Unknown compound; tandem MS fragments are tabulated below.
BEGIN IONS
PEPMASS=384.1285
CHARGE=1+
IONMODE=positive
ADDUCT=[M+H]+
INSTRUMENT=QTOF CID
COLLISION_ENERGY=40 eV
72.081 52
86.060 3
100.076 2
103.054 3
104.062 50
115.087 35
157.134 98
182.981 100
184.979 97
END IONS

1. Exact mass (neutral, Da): 383.1208
2. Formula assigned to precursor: C17H27BrN3O2+
3. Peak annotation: 182.981 C8H8Br+, 157.134 C8H17N2O+, 115.087 C5H11N2O+, 104.062 C8H8+, 103.054 C8H7+, 86.060 C4H8NO+, 72.081 C4H10N+
4. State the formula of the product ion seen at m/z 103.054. C8H7+
5. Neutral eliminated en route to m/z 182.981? C9H19N3O2
6. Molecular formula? C17H26BrN3O2
7. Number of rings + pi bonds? 6
8. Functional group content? amide; tertiary amine; benzene ring; aryl bromide
9. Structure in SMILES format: N(C(=O)CN(CC)CC(=O)NC(C)c1ccc(Br)cc1)C(C)C
